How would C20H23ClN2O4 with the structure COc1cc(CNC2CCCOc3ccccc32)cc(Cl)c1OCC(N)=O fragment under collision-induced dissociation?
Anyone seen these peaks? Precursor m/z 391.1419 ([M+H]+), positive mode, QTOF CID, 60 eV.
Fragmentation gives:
# High, >30%
91.0552 107.0499 119.0868 132.0579 147.0815 171.0215
# Mid, 5-30%
77.0391 117.0708 128.0631 131.0504 155.9982
# Low, <5%
129.0706
CCS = 206.7
